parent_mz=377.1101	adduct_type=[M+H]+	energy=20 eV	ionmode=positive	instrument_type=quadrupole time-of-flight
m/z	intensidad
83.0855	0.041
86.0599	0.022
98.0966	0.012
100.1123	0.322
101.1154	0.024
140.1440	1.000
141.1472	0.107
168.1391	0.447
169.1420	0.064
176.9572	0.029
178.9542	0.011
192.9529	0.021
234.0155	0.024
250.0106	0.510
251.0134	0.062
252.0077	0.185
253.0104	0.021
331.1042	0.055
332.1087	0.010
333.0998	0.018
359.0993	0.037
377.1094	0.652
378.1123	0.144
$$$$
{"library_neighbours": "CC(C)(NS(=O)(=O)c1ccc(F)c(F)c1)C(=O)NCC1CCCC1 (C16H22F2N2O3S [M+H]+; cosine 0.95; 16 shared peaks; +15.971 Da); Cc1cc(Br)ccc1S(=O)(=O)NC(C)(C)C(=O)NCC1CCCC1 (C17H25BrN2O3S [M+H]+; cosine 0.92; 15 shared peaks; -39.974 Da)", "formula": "C16H22ClFN2O3S", "precursor_ion": "C16H23ClFN2O3S+", "fragments": "331.1042 C15H21ClFN2OS+, 250.0106 C9H10ClFNO2S+, 168.1391 C10H18NO+, 140.1440 C9H18N+, 100.1123 C6H14N+", "groups": "amide, sulfonamide, benzene ring, aryl fluoride, aryl chloride", "smiles": "CC(C)(NS(=O)(=O)c1ccc(F)c(Cl)c1)C(=O)NCC1CCCC1", "name": "2-(3-chloro-4-fluorobenzenesulfonamido)-N-(cyclopentylmethyl)-2-methylpropanamide"}
